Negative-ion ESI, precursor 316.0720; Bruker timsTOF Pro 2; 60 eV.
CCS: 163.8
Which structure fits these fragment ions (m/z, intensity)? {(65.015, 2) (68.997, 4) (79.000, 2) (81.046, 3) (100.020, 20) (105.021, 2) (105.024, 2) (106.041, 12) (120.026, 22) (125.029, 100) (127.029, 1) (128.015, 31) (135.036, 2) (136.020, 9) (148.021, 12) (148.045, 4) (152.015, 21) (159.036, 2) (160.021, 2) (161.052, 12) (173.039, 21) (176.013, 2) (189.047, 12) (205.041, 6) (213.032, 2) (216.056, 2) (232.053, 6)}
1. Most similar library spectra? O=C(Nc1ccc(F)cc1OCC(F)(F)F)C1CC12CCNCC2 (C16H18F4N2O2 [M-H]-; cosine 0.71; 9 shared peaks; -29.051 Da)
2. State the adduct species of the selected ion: [M-H]-
3. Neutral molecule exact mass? 317.0787
4. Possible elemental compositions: C8H17FN3O7P (+1.5 ppm), C13H11F4N3O2 (+1.7 ppm), C11H11N9OS (-4.6 ppm), C10H12FN5O6 (+6.7 ppm), C9H16N7O2PS (-9.8 ppm); 60 CHNOPSFCl formulas within 10 ppm
5. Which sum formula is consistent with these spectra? C13H11F4N3O2
6. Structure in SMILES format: Cc1cc(C(=O)Nc2ccc(F)cc2OCC(F)(F)F)[nH]n1
